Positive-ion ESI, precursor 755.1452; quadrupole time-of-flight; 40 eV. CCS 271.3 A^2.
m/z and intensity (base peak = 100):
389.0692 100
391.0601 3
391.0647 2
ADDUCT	[2M+Na]+
FORMULA	C18H14N4O3S
